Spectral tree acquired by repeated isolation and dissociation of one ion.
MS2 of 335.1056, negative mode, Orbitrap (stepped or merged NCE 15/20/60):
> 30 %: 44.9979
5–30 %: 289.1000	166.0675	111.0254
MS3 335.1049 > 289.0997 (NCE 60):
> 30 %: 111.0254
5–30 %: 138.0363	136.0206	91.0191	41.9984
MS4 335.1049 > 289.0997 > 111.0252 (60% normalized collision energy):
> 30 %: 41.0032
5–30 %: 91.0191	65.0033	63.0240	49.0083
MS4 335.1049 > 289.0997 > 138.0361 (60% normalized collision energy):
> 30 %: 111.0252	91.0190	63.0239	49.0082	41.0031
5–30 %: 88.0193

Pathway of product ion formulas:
C16H16FN2O5- -(CH2O2)-> C15H14FN2O3- -(C9H10N2O2)-> C6H4FO-
C16H16FN2O5- -(CH2O2)-> C15H14FN2O3- -(C8H9NO2)-> C7H5FNO-
Adduct: [M+HCOO]-
Formula: C15H15FN2O3
Smiles: O=C(NCc1ccoc1)NC1CCOc2ccc(F)cc21
Name: 1-(6-fluoro-3,4-dihydro-2H-1-benzopyran-4-yl)-3-[(furan-3-yl)methyl]urea
